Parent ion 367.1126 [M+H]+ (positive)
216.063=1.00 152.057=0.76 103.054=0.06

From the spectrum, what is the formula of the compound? C15H13F3N6O2
SMILES: Nc1nc(OCc2ccc(CNC(=O)C(F)(F)F)cc2)c2[nH]cnc2n1
MS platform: Orbitrap ID-X
CE: NCE 30%
